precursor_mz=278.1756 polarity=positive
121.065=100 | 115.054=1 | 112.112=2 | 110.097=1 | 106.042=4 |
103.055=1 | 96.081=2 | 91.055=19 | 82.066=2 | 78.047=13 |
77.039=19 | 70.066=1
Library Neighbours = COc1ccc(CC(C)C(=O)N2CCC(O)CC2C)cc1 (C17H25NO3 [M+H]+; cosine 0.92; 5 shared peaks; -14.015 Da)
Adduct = [M+H]+
Candidate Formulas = C16H23NO3 (+1.9 ppm), C11H24ClN5O (+5.0 ppm), C10H24N5O2P (+5.6 ppm), C14H20FN5 (-7.0 ppm), C9H20FN7O2 (+7.5 ppm); 8 CHNOPSFCl formulas within 10 ppm
Formula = C16H23NO3
Precursor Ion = C16H24NO3+
Diagnostic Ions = 121.065 = methoxybenzyl; 91.055 = benzyl/tropylium; 77.039 = phenyl
Smiles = COc1ccc(CCC2CCN(CC(=O)O)CC2)cc1
Instrument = Bruker timsTOF Pro 2
Collision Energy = 60 eV
Ccs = 173.5
